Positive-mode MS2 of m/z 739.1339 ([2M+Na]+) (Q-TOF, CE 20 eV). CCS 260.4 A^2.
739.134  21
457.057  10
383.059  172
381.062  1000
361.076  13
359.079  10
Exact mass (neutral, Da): 358.0720
Which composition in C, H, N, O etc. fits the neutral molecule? C18H15ClN2O4
